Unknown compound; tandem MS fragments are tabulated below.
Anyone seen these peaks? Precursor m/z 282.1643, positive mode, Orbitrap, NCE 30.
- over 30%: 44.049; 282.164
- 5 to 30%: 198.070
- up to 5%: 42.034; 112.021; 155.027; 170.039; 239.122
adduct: [M+H]+
formula: C14H23N3OS
name: Xanomeline
smiles: CCCCCCOc1nsnc1C1=CCCN(C)C1
